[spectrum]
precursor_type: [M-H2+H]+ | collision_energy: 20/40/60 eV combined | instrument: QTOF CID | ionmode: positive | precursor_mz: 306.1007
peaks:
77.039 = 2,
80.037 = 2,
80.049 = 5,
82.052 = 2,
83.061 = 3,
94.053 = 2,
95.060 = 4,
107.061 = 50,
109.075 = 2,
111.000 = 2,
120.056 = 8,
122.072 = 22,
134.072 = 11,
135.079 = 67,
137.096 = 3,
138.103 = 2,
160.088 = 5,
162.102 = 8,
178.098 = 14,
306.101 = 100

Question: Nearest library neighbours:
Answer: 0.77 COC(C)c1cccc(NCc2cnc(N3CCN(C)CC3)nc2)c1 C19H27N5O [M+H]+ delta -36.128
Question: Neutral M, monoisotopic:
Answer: 307.1088
Question: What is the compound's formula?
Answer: C15H18ClN3O2
Question: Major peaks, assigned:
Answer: 135.079 C9H11O+, 122.072 C6H8N3+, 107.061 C6H7N2+
Question: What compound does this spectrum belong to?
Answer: 1-(2-chlorophenoxy)-3-{5H,6H,7H,8H-imidazo[1,5-a]pyrazin-7-yl}propan-2-ol
Question: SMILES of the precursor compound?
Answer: OC(COc1ccccc1Cl)CN1CCn2cncc2C1
